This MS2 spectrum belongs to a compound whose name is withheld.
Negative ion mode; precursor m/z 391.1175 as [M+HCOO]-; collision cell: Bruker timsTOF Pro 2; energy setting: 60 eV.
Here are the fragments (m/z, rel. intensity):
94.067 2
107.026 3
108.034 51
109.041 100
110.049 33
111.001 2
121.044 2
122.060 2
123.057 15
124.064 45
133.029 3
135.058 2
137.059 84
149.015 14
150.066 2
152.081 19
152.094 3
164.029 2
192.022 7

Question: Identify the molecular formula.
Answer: C17H19ClN4O2
Question: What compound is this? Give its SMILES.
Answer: c12c(O)nn(C)c1CN(C(=O)NC1CCc3cc(Cl)ccc31)CC2
